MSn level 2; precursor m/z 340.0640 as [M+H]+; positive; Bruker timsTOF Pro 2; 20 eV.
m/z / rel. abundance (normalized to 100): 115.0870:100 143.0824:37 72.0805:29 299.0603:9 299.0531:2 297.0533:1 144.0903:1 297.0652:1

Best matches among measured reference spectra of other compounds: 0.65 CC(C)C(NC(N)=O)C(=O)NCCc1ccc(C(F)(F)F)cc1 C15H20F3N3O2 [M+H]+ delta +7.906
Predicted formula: C14H18BrN3O2
Detected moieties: amide, urea, benzene ring, aryl bromide
Structure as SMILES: CCCC(NC(N)=O)C(=O)N1CCc2c(Br)cccc21
Common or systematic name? [(2R)-1-(4-bromo-2,3-dihydro-1H-indol-1-yl)-1-oxopentan-2-yl]urea
